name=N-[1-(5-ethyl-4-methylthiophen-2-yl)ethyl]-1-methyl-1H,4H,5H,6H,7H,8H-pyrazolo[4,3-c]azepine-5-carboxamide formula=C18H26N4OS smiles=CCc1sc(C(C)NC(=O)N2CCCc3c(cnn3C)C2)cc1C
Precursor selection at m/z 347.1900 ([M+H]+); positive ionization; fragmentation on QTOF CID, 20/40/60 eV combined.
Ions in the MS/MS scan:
91.0543 | 5.0
97.0109 | 4.0
105.0701 | 3.4
109.0764 | 90.8
111.0268 | 3.5
119.0858 | 4.1
120.0930 | 2.8
123.0263 | 5.3
123.0920 | 3.2
125.0425 | 11.9
137.0423 | 2.9
138.0503 | 9.8
152.1190 | 7.2
153.0740 | 100.0
155.0707 | 6.4
178.0983 | 75.2
195.1246 | 5.9
221.1405 | 24.4
330.1640 | 4.1
347.1900 | 18.9
Ion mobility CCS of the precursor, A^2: 181.9
